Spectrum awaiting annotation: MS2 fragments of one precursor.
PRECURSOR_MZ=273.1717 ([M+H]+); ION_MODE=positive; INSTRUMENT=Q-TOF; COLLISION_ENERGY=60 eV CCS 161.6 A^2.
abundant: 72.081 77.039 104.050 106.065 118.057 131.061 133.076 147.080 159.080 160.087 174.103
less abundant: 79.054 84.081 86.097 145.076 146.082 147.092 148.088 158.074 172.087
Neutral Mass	272.1637
Precursor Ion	C15H21N4O+
Fragments	174.103 C10H12N3+, 160.087 C9H10N3+, 133.076 C8H9N2+, 131.061 C8H7N2+, 104.050 C7H6N+
Formula	C15H20N4O
Rdbe	8
Groups	lactam, aniline nitrogen, nitrile, pyridine
Smiles	CCN1CCCN(c2nc(C)cc(C)c2C#N)CC1=O
